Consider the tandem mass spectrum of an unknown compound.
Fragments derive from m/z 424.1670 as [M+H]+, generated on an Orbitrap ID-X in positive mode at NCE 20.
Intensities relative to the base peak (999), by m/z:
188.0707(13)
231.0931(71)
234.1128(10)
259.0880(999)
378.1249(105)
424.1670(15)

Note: [M+H]+ assumed; M = 424.1670 - 1.0073 = 423.1597 Da.
Formula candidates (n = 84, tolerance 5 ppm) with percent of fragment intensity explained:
C24H26NO4P -0.5 ppm, 100%
C23H22FN3O4 +0.7 ppm, 100%
C25H26ClNO3 -0.9 ppm, 100%
C10H21F4N9O5 -1.1 ppm, 100%
C20H23F2N3O5 -2.0 ppm, 100%
Although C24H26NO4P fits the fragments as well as C23H22FN3O4 does, the formula is C23H22FN3O4 (+0.7 ppm, RDBE 14).
Annotated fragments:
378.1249 C21H17FN3O3+, loss of ethanol (C2H6O)
259.0880 C14H12FN2O2+, loss of C9H11NO2
231.0931 C13H12FN2O+, loss of C10H11NO3
Match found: C23H22FN3O4 / CCOC(=O)c1ccccc1NC(=O)CCCn1nc(-c2ccc(F)cc2)ccc1=O
